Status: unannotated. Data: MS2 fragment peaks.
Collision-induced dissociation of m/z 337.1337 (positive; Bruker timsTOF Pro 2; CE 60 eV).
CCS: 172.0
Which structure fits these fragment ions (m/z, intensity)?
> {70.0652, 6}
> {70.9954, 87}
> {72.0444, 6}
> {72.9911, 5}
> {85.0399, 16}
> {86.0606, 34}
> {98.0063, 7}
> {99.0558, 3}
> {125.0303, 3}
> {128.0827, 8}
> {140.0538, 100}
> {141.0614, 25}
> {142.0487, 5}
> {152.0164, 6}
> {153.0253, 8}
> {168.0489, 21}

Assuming [M+H]+, what neutral mass results? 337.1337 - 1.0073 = 336.1264 Da.
Of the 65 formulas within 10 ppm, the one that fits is C15H20N4O3S (+2.4 ppm, RDBE 8).
What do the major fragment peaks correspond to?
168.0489 C8H10NOS+, loss of C7H11N3O2
141.0614 C7H11NS+, loss of C8H10N3O3
140.0538 C7H10NS+, loss of C8H11N3O3
86.0606 C4H8NO+, loss of C11H13N3O2S
85.0399 C3H5N2O+, loss of C12H16N2O2S
These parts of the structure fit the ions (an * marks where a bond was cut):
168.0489 *C(=O)Cc1csc(C(C)C)n1
141.0614 *Cc1csc(C(C)C)n1
140.0538 *Cc1csc(C(C)C)n1
86.0606 *C1CN(*)CCO1
We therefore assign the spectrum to Cc1nnc(C2CN(C(=O)Cc3csc(C(C)C)n3)CCO2)o1, a compound of formula C15H20N4O3S.
